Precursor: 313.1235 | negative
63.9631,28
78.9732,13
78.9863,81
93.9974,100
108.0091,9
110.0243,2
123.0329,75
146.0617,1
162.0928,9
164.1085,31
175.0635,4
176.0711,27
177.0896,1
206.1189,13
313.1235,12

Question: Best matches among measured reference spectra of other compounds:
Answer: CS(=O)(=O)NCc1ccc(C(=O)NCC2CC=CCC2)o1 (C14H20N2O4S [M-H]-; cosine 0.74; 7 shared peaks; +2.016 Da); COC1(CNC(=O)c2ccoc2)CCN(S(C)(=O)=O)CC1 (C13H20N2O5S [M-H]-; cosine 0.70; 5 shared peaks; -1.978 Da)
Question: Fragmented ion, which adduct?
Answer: [M-H]-
Question: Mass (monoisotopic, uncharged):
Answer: 314.1300
Question: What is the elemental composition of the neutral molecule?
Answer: C14H22N2O4S
Question: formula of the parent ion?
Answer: C14H21N2O4S-
Question: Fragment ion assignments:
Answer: 206.1189 C12H16NO2-, 176.0711 C10H10NO2-, 164.1085 C10H14NO-, 123.0329 C6H5NO2-, 93.9974 CH4NO2S-, 78.9863 CH3O2S-, 78.9732 HNO2S-, 63.9631 O2S-
Question: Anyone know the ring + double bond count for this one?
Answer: 5
Question: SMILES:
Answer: CC1(C)CN(C(=O)c2ccc(CNS(C)(=O)=O)o2)C1(C)C
Question: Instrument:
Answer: Bruker timsTOF Pro 2
Question: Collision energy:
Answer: 40 eV
Question: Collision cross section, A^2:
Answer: 178.5
